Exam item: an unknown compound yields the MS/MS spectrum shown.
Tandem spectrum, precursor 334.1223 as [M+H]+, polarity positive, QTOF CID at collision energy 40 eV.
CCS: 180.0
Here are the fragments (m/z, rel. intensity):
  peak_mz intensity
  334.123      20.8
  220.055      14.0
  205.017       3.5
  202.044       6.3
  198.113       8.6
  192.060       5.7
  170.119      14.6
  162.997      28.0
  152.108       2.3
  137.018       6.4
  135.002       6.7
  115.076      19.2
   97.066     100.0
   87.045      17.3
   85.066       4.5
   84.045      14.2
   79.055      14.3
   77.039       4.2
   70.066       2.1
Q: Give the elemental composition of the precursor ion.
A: C16H20N3O3S+
Q: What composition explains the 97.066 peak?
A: C6H9O+
Q: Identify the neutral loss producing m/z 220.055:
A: C6H10O2
Q: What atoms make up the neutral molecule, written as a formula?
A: C16H19N3O3S
Q: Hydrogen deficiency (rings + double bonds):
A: 9
Q: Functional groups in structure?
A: amide; pyridine; morpholine; thiazole
Q: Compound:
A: 2-methyl-4-{[1,3]thiazolo[5,4-b]pyridine-2-carbonyl}-1,8-dioxa-4-azaspiro[5.5]undecane
Q: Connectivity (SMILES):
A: c1cnc2sc(C(=O)N3CC(C)OC4(CCCOC4)C3)nc2c1
